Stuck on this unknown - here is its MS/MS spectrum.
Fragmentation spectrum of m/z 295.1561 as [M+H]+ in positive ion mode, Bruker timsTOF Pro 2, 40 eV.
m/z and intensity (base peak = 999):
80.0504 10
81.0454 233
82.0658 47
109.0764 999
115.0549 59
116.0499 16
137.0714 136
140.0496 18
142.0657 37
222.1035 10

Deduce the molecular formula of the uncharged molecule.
C17H18N4O
Compound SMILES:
N(C(=O)C(C)Cc1cnc[nH]1)C1(c2cccc(C#N)c2)CC1
